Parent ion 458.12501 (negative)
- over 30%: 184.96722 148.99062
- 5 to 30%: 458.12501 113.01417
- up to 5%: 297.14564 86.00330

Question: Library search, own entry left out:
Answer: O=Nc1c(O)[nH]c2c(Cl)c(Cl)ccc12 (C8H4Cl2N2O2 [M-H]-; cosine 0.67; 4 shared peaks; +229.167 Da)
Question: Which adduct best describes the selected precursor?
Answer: [M-H]-
Question: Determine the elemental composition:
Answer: C21H23Cl2N7O
Question: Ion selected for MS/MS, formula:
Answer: C21H22Cl2N7O-
Question: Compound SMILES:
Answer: CCN1CCN(c2ncc(-c3cc(=O)nc(Nc4cc(Cl)cc(Cl)c4)[nH]3)c(C)n2)CC1
Question: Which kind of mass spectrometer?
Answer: Orbitrap ID-X, MSn scans merged into one pseudo-MS2
Question: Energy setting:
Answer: stepped or merged NCE 20/40/45/60
